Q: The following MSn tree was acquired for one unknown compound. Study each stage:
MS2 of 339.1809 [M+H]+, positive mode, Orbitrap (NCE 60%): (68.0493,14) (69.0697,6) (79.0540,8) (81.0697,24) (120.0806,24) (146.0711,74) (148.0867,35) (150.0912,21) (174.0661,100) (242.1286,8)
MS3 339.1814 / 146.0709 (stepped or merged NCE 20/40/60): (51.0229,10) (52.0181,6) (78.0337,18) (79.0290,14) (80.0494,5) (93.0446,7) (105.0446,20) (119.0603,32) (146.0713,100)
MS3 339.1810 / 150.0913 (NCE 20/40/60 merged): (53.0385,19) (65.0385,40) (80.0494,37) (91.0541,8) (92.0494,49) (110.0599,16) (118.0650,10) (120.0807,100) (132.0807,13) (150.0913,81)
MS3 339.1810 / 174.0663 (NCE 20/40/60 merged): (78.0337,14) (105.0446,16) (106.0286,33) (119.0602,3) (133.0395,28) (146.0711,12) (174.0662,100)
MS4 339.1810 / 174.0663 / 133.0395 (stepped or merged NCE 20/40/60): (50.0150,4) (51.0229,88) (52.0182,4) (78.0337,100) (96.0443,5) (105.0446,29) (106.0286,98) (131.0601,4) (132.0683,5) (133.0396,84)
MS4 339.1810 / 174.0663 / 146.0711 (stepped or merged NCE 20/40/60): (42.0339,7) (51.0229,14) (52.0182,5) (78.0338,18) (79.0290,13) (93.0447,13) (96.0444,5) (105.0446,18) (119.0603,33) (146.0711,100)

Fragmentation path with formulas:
C19H23N4O2+, minus C11H15NO2 gives C8H8N3+
C19H23N4O2+, minus C10H11N3O gives C9H12NO+
C19H23N4O2+, minus C10H15NO gives C9H8N3O+, minus C2H3N gives C7H5N2O+
C19H23N4O2+, minus C10H15NO gives C9H8N3O+, minus CO gives C8H8N3+
formula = C19H22N4O2
smiles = Cc1nc2ccc(NC(=O)CC3(n4cccc4)CCOCC3)cc2[nH]1
